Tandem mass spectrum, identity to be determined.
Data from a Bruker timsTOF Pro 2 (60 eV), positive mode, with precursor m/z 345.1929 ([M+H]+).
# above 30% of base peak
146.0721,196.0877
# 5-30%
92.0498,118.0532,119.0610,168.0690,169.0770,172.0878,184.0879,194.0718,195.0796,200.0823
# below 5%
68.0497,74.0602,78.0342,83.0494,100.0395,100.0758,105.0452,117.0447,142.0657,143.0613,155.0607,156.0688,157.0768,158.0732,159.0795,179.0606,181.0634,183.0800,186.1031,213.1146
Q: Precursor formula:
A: C18H25N4O3+
Q: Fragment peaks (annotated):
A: 196.0877 C12H10N3+; 194.0718 C12H8N3+; 184.0879 C11H10N3+; 172.0878 C10H10N3+; 169.0770 C11H9N2+; 146.0721 C8H8N3+; 119.0610 C7H7N2+; 92.0498 C6H6N+
Q: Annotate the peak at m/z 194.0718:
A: C12H8N3+
Q: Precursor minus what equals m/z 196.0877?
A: C6H15NO3
Q: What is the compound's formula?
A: C18H24N4O3
Q: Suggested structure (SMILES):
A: COC1CC(c2nc(-c3cccnc3)c[nH]2)N(C(=O)CC(C)(C)O)C1
